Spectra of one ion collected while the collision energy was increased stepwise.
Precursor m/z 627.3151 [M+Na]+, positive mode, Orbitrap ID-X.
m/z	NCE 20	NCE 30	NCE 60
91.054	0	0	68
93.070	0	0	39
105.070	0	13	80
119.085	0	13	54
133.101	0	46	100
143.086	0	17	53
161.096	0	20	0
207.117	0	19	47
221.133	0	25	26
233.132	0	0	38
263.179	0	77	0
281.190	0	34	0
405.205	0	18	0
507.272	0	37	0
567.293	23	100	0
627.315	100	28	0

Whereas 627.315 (C33H48NaO10+) is the most intense fragment under gentle conditions, 133.101 (C10H13+) prevails under harsh ones.
{"fragments": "567.293 C31H44NaO8+; 507.272 C29H40NaO6+; 405.205 C26H29O4+; 161.096 C11H13O+; 143.086 C11H11+; 133.101 C10H13+; 119.085 C9H11+; 105.070 C8H9+", "formula": "C33H48O10", "class": "Prenol lipids / Diterpenoids", "np_class": "Terpenoids > Diterpenoids", "smiles": "C=C1C(OC(C)=O)CCC2(C)C(OC(C)=O)C(OC(C)=O)C3=C(C)CC(OC(=O)C(C)CC)C(C(OC(C)=O)C12)C3(C)C"}
